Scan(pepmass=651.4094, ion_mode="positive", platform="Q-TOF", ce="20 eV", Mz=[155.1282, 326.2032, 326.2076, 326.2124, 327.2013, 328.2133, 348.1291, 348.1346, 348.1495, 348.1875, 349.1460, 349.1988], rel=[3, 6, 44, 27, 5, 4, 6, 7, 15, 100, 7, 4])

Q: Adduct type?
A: [2M+H]+
Q: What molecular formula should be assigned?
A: C16H27N3O4
